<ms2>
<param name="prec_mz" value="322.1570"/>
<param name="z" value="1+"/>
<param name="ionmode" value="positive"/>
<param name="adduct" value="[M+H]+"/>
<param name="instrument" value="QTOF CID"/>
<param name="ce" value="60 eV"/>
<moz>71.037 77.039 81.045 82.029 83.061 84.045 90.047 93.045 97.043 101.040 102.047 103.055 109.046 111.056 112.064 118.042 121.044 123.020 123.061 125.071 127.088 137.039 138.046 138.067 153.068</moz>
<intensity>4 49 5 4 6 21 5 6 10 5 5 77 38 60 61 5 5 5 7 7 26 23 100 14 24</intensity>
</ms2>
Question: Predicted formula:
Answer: C16H20FN3O3
Question: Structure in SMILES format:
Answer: COc1ccc(F)cc1C(C)NC(=O)c1c(C)nn(C)c1OC
